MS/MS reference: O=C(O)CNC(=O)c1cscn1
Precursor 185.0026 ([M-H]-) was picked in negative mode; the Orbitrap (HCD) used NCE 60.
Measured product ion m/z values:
mz 114.0013 abund 11
mz 83.9908 abund 22
mz 70.9830 abund 3
mz 59.9908 abund 25
mz 57.9752 abund 17
mz 56.9799 abund 100
mz 50.0033 abund 3
mz 41.9981 abund 10
